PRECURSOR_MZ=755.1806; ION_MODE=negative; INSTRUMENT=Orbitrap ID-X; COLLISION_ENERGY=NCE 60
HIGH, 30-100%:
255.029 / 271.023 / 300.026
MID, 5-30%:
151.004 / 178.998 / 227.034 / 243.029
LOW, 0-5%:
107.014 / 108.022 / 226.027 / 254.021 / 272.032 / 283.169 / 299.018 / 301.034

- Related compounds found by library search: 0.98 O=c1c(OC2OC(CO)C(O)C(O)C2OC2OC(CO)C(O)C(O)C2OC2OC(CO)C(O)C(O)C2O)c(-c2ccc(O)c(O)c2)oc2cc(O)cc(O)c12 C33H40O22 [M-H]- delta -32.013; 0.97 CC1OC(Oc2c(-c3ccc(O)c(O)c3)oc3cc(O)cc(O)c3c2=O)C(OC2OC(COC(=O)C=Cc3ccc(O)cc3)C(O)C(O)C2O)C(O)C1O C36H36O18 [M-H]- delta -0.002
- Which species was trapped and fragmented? [M-H]-
- Top-ranked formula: C36H36O18
- Key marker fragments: 151.004 = flavonoid A-ring RDA ion (1,3A-)
- What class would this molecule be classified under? Flavonoids / Flavonoid glycosides
- Molecule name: Variabiloside E
- Output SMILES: CC1OC(OCC2OC(Oc3c(-c4ccc(O)c(O)c4)oc4cc(O)cc(O)c4c3=O)C(O)C(O)C2OC(=O)C=Cc2ccc(O)cc2)C(O)C(O)C1O
- Taxonomic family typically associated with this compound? Rubiaceae
